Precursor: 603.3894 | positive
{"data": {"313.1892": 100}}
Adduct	[2M+Na]+
Formula	C17H26N2O2
Instrument	Bruker timsTOF Pro 2
Collision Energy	20/40/60 eV combined
Ccs	247.6
